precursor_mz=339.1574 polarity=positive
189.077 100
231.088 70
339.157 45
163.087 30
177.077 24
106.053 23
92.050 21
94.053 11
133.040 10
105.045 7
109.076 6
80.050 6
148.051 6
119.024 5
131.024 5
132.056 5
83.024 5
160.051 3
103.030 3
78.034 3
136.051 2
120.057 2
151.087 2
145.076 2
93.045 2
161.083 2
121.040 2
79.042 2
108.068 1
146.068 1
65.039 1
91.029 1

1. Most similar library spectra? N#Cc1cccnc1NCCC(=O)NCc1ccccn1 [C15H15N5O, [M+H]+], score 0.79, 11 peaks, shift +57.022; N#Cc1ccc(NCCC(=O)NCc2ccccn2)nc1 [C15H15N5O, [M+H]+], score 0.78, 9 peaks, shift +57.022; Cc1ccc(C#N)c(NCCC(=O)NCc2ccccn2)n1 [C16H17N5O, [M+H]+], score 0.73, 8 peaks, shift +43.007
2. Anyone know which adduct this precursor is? [M+H]+
3. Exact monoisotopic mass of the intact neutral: 338.1491
4. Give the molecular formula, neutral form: C17H18N6O2
5. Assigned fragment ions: 231.088 C11H11N4O2+, 189.077 C9H9N4O+, 163.087 C9H11N2O+
6. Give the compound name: 3-{[3-(3-methyl-1,2,4-oxadiazol-5-yl)pyridin-2-yl]amino}-N-[(pyridin-4-yl)methyl]propanamide
7. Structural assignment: Cc1noc(-c2cccnc2NCCC(=O)NCc2ccncc2)n1
8. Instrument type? Bruker timsTOF Pro 2
9. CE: 20/40/60 eV combined
10. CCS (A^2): 184.8
